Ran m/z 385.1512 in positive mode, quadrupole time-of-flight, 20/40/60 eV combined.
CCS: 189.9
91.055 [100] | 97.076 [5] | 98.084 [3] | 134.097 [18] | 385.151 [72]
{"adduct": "[M+H]+", "formula": "C17H22F2N4O2S", "precursor_ion": "C17H23F2N4O2S+", "diagnostic_ions": "91.055 = benzyl/tropylium", "smiles": "CC1CN(Cc2ccccc2)CCN1S(=O)(=O)c1cnn(CC(F)F)c1", "name": "4-benzyl-1-{[1-(2,2-difluoroethyl)-1H-pyrazol-4-yl]sulfonyl}-2-methylpiperazine"}
